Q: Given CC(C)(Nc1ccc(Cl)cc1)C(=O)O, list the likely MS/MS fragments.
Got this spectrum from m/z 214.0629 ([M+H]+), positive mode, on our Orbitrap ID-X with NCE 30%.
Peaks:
59.0488[24] C3H7O+|93.0570[58] C6H7N+|127.0180[999]|128.0258[351] C6H7ClN+|168.0574[485] C9H11ClN+
